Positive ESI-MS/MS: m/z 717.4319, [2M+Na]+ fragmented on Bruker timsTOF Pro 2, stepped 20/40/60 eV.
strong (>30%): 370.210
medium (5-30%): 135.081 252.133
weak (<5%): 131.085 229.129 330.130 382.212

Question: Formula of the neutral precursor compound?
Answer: C19H29N3O3
Question: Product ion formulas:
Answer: 370.210 C19H29N3NaO3+; 135.081 C9H11O+
Question: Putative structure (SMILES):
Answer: CCN1CC(CN(C)C(=O)NC(C)C2CCCO2)Oc2ccccc21
